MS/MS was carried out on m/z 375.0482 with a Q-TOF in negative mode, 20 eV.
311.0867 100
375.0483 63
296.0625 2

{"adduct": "[M-H]-", "neutral_mass": "376.0551", "formula": "C17H16N2O4S2", "precursor_ion": "C17H15N2O4S2-", "rdbe": "11", "smiles": "COc1cccc(Cc2nc3sc4c(c3c(=O)[nH]2)CCS(=O)(=O)C4)c1"}
